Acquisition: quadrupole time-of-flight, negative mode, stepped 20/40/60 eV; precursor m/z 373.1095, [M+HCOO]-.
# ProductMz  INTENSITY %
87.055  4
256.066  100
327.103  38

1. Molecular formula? C14H18ClFN4O2
2. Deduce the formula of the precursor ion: C15H19ClFN4O4-
3. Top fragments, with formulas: 327.103 C14H17ClFN4O2-, 256.066 C11H12ClFN3O-, 87.055 C3H7N2O-
4. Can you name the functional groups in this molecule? amide; aniline nitrogen; urea; benzene ring; pyrrolidine; aryl fluoride; aryl chloride
5. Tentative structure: NC(=O)CCNC(=O)NC1CCN(c2ccc(F)c(Cl)c2)C1
